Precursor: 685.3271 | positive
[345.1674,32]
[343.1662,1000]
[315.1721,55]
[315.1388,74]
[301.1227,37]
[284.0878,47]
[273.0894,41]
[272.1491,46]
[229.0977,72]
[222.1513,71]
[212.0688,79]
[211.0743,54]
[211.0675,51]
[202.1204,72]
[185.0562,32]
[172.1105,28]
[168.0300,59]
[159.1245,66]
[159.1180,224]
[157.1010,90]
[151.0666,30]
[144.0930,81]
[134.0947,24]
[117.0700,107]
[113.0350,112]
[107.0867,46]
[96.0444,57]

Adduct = [2M+H]+
Neutral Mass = 342.1580
Formula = C19H22N2O4
Smiles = CCOC(=O)c1cc(C(=O)N2CC(c3ccc(C)cc3)CC2C)on1
Instrument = Bruker timsTOF Pro 2
Collision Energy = 60 eV
Ccs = 269.2
